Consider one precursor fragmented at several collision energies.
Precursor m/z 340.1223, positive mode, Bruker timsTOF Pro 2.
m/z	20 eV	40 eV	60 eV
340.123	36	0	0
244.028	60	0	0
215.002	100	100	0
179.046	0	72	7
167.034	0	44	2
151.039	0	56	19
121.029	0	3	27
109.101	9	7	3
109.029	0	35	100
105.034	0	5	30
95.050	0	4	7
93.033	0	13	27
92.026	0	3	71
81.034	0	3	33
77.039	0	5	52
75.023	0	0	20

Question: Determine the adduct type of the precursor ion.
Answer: [M+H]+
Question: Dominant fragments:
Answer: 244.028 C9H10NO5S+; 215.002 C8H7O5S+; 151.039 C8H7O3+; 121.029 C7H5O2+; 105.034 C7H5O+; 93.033 C6H5O+; 92.026 C6H4O+; 77.039 C6H5+
Question: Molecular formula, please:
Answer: C16H21NO5S
Question: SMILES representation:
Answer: O=C(O)COc1ccc(S(=O)(=O)N2CCC3CCCCC32)cc1
Question: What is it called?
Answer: rac-2-{4-[(3aR,7aR)-octahydro-1H-indole-1-sulfonyl]phenoxy}acetic acid
